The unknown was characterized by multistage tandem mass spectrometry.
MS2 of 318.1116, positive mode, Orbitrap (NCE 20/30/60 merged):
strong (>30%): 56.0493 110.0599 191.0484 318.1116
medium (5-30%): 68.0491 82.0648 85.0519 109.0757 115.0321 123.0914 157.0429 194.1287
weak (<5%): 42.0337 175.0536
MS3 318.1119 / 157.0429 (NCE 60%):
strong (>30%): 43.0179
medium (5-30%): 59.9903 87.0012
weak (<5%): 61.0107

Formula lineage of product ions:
C12H20N3O5S+, minus C6H11NO4 gives C6H9N2OS+
By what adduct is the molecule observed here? [M+H]+
Q: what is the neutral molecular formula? C12H19N3O5S
Annotated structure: CCn1cc(S(=O)(=O)N2CCOC(CC(=O)O)C2)nc1C
